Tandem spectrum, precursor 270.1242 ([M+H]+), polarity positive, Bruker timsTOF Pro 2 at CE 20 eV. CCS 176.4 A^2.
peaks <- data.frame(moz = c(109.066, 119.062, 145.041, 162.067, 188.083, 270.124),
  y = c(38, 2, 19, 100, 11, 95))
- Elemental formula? C15H15N3O2
- Proposed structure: C(=O)(NC(C)c1ccc(C)o1)c1ccc2[nH]cnc2c1
